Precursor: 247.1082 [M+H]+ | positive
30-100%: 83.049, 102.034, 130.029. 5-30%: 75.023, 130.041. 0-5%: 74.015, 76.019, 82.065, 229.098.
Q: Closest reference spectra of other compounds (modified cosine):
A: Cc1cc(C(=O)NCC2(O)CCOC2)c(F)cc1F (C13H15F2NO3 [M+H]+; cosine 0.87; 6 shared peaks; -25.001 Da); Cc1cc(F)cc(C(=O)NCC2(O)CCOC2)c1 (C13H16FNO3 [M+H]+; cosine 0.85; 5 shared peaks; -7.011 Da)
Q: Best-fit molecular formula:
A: C13H14N2O3
Q: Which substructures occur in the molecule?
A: amide; alcohol; nitrile; benzene ring
Q: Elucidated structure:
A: N#Cc1cccc(C(=O)NCC2(O)CCOC2)c1
Q: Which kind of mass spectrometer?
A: Bruker timsTOF Pro 2
Q: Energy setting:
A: stepped 20/40/60 eV
Q: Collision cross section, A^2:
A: 158.7
